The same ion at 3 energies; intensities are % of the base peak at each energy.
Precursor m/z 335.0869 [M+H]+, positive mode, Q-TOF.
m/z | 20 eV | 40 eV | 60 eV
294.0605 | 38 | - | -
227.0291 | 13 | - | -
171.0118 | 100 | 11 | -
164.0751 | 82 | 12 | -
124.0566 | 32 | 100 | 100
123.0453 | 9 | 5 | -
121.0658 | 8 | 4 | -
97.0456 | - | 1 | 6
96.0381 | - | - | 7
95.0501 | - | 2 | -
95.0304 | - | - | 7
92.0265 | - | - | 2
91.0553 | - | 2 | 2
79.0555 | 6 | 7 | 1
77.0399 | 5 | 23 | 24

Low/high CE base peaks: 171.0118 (C7H7O3S+) / 124.0566 (C7H7FN+).
Elemental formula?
C16H15FN2O3S
SMILES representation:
COc1ccccc1S(=O)(=O)N(CCC#N)c1ccc(F)cc1
